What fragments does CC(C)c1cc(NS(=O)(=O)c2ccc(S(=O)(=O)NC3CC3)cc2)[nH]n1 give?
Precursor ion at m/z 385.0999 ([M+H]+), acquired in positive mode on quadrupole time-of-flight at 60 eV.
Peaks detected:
80.0495: 10 C5H6N+, 81.0569: 4, 110.0717: 100 C5H8N3+, 124.0873: 12 C6H10N3+, 125.0953: 20, 131.0609: 6, 184.0872: 12
CCS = 198.2
